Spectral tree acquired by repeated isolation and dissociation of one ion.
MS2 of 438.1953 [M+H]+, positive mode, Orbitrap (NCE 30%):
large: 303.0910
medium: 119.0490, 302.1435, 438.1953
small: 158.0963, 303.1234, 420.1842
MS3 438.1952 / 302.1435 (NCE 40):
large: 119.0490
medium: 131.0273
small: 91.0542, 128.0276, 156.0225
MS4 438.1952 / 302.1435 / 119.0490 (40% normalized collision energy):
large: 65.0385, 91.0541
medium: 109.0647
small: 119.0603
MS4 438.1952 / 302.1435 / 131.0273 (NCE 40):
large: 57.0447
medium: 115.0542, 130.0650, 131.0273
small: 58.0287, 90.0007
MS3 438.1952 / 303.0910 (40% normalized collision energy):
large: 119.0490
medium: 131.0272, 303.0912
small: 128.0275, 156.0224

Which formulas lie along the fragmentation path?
C23H28N5O2S+, minus C8H8O2 gives C15H20N5S+
C23H28N5O2S+, minus C9H13N gives C14H15N4O2S+
Formula	C23H27N5O2S
Smiles	CCc1cccc(C)c1NC(=O)CSc1nnc(CNC(=O)c2cccc(C)c2)n1C
